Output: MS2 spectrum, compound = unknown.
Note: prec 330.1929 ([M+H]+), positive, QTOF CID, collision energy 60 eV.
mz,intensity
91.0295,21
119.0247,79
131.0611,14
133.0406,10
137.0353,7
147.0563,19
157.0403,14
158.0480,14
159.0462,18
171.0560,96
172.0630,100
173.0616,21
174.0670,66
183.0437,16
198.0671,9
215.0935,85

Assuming [M+H]+, what neutral mass results? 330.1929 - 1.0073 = 329.1856 Da.
Formula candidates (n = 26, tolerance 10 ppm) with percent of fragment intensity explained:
C17H23N5O2 +1.4 ppm, 100%
C13H28FNO7 +2.0 ppm, 52%
C12H24ClN9 +4.0 ppm, 74%
C17H23N5O2 explains the most fragment signal, so it is taken as the formula (+1.4 ppm, 9 rings plus double bonds).
Can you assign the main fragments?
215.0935 C11H11N4O+, loss of C6H13NO
174.0670 C9H8N3O+, loss of C8H16N2O
171.0560 C10H7N2O+, loss of C7H17N3O
157.0403 C9H5N2O+, loss of C8H19N3O
147.0563 C8H7N2O+, loss of C9H17N3O
119.0247 C6H3N2O+, loss of C11H21N3O
91.0295 C5H3N2+, loss of C12H21N3O2
Interpreted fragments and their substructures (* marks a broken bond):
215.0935 *C(=O)Nc1ccc(-n2nc(C)cc2C)nc1
119.0247 *C(=O)Nc1ccc(*)nc1
91.0295 *Nc1ccc(*)nc1
Match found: C17H23N5O2 / Cc1cc(C)nn1-c1ccc(NC(=O)N2CCCC(O)C2C)cn1
